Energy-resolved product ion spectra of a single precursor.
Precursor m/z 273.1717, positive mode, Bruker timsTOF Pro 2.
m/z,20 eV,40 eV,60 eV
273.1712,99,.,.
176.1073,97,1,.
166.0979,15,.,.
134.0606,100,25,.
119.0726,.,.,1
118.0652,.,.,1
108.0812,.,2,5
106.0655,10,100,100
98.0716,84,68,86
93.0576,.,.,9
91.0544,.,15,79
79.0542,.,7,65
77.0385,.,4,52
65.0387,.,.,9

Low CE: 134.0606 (C8H8NO+) most intense. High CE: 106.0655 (C7H8N+) most intense.
ADDUCT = [M+H]+
FORMULA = C15H20N4O
NAME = 3-(3,5-dimethyl-1H-1,2,4-triazol-1-yl)-N-(4-methylphenyl)butanamide
SMILES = C(=O)(CC(C)n1nc(C)nc1C)Nc1ccc(C)cc1
